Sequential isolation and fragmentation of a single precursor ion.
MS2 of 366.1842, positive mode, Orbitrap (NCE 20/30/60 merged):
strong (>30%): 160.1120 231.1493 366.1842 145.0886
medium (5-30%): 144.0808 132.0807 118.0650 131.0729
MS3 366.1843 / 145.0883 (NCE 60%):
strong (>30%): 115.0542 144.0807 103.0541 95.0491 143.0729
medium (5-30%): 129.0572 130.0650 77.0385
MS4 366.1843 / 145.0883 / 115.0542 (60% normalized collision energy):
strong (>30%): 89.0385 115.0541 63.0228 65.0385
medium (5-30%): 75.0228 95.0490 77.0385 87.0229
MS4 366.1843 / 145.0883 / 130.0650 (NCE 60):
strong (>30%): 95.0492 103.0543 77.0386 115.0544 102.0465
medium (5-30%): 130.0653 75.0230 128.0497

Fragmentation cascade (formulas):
C18H28N3O3S+, minus C8H17N2O3S gives C10H11N+, minus CH4N gives C9H7+
C18H28N3O3S+, minus C8H17N2O3S gives C10H11N+, minus CH3 gives C9H8N+
Adduct: [M+H]+
Formula: C18H27N3O3S
Smiles: CN(C)c1ccc(C2(C(=O)NCCN3CCS(=O)(=O)CC3)CC2)cc1
